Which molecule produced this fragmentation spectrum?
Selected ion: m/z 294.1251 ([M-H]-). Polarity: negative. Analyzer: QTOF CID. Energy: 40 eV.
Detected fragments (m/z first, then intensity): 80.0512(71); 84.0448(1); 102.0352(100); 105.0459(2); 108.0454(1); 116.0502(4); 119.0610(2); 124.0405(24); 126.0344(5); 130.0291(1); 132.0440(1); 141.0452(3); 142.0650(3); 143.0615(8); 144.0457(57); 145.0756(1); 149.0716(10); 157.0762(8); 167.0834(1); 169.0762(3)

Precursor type [M-H]-; M(neutral) = 294.1251 + 1.0073 = 295.1324 Da.
Of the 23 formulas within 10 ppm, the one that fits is C17H17N3O2 (+1.0 ppm, RDBE 11).
Fragment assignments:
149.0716 C8H9N2O-, loss of C9H7NO
144.0457 C9H6NO-, loss of C8H10N2O
143.0615 C9H7N2-, loss of C8H9NO2
102.0352 C7H4N-, loss of C10H12N2O2
80.0512 C5H6N-, loss of C12H10N2O2
Hence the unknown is N#Cc1cccc(C2CN(C(=O)c3[nH]ccc3C)CCO2)c1, corresponding to C17H17N3O2.
